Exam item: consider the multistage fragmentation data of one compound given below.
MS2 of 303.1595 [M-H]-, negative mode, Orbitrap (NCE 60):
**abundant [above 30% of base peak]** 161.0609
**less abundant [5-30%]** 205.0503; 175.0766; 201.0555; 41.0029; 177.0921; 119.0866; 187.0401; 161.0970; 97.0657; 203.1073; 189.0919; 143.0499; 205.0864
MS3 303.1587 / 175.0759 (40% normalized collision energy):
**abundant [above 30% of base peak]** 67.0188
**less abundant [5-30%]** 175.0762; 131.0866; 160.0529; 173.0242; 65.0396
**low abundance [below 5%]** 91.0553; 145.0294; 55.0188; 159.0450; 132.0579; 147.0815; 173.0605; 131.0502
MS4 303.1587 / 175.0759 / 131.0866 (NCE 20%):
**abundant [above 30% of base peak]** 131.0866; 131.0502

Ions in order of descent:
C18H23O4-, minus C7H12O2 gives C11H11O2-, minus CO2 gives C10H11-
Deduce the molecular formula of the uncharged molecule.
C18H24O4
Structural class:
Benzenoids > Benzene and substituted derivatives > Benzoic acids and derivatives
NP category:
Shikimates and Phenylpropanoids > Coumarins
Connectivity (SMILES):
CC=CCCC1Cc2cc(O)c(CCCC)c(O)c2C(=O)O1
Name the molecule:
(R)-7-butyl-6,8-dihydroxy-3-[(3E)-pent-3-en-1-yl]-3,4-dihydroisochromen-1-one
